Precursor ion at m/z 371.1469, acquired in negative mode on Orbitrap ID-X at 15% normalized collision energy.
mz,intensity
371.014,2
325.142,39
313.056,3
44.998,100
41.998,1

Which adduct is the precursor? [M+HCOO]-. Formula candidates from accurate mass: C16H18N6O2 (-1.3 ppm), C8H20ClFN10O (-2.2 ppm), C13H27O7P (-2.3 ppm), C13H27FN2O2S2 (-3.4 ppm), C11H21F3N6S (-4.1 ppm); 24 CHNOPSFCl formulas within 5 ppm. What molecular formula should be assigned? C16H18N6O2. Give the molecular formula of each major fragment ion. 325.142 C16H17N6O2-. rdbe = 11. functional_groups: amide; pyridine; piperazine; pyrimidine. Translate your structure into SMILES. Cc1ncncc1C(=O)N1CCN(c2ncccc2C(N)=O)CC1.
